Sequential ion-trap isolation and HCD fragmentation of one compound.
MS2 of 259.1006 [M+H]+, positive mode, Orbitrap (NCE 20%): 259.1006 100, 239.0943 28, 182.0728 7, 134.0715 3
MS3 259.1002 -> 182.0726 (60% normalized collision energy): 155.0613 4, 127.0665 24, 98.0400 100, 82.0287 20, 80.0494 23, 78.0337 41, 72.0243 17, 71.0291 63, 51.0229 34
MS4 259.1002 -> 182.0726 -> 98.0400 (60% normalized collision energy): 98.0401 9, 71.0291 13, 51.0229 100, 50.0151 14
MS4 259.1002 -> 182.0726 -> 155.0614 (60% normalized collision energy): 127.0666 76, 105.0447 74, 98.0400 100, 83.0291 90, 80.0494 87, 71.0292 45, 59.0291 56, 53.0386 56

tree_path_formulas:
C10H13F2N4O2+ -(C2H4FNO)-> C8H9FN3O+ -(CHN)-> C7H8FN2O+
{"formula": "C10H12F2N4O2", "smiles": "Cn1c(NCC(C)(F)F)c(C#N)c(=O)n(C)c1=O"}
